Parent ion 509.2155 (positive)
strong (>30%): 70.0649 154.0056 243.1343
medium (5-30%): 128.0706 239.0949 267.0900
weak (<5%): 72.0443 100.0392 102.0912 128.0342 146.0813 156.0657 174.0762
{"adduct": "[M+H]+", "formula": "C24H33ClN4O6", "groups": "lactone, amide, aniline nitrogen, benzene ring, pyrrolidine, aryl chloride", "smiles": "CCOC1OC(=O)CC1NC(=O)C1CCCN1C(=O)C(NC(=O)c1ccc(N)c(Cl)c1)C(C)(C)C", "name": "Belnacasan", "instrument": "Orbitrap ID-X", "collision_energy": "NCE 15/20/60 merged"}
